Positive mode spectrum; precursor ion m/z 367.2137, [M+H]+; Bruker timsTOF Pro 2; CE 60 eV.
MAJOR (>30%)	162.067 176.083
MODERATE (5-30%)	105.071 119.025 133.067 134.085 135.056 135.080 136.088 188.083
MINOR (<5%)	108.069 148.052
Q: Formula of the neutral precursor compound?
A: C21H26N4O2
Q: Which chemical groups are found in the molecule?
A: amide, tertiary amine, benzene ring, pyridine, piperazine
Q: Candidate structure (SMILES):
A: O=C(CC1OCCc2ccccc21)Nc1ccc(N2CCN(C)CC2)nc1
